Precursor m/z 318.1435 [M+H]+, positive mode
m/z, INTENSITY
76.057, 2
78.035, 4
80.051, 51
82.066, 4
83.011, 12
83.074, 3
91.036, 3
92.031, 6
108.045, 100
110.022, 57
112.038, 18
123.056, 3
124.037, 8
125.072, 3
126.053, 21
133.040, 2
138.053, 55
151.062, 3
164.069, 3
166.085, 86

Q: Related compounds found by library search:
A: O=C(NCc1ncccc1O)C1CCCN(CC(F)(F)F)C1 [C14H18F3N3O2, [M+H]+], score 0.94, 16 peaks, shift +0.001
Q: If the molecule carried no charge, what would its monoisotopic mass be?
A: 317.1351
Q: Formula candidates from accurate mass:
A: C14H18F3N3O2 (+3.5 ppm), C13H20FN3O5 (-7.8 ppm), C12H26F2NO2PS (-8.7 ppm); 40 CHNOPSFCl formulas within 10 ppm
Q: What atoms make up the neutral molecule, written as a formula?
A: C14H18F3N3O2
Q: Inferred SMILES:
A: O=C(NCc1ccc(O)nc1)C1CCCN(CC(F)(F)F)C1
Q: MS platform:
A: Bruker timsTOF Pro 2
Q: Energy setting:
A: 60 eV
Q: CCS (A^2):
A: 171.4
